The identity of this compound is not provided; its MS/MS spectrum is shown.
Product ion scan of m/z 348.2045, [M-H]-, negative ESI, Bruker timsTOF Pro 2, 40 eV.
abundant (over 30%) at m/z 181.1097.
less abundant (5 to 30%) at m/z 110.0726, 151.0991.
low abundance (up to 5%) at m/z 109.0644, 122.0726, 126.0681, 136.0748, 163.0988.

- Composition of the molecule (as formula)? C17H27N5O3
- What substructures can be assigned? amide, piperidine, morpholine
- Inferred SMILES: C(C(=O)N1CCOC(c2nc(CC)n[nH]2)C1)C1CCCCN1C(C)=O
